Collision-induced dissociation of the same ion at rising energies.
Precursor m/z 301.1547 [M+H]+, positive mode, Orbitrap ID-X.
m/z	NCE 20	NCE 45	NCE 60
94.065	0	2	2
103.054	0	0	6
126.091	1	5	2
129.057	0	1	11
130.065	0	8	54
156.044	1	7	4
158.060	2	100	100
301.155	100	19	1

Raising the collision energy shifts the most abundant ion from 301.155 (C17H21N2O3+) to 158.060 (C10H8NO+).
Main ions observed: 158.060 C10H8NO+; 130.065 C9H8N+; 129.057 C9H7N+. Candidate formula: C17H20N2O3. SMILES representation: COCC1(O)CCN(C(=O)c2cccc3cnccc23)CC1.
